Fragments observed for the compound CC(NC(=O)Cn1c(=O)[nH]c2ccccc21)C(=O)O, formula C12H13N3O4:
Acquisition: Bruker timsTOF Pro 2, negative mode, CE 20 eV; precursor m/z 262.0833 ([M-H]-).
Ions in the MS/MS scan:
strong (>30%): 173.0360 [C9H5N2O2-] 145.0408 [C8H5N2O-] 88.0412 [C3H6NO2-]
medium (5-30%): 262.0844 [C12H12N3O4-] 133.0401 [C7H5N2O-]
weak (<5%): 147.0563 [C8H7N2O-]
Collision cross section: 157.4
